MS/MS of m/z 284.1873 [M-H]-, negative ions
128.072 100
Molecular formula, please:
C15H27NO4
Molecular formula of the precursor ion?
C15H26NO4-
Total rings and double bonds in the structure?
3
Functional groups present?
carboxylic acid; amide; alcohol; piperidine
Any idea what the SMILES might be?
CCCC(O)(CCC)CC(=O)N1CCCCC1C(=O)O
Which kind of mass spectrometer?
Bruker timsTOF Pro 2
Collision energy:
40 eV
CCS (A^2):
171.6
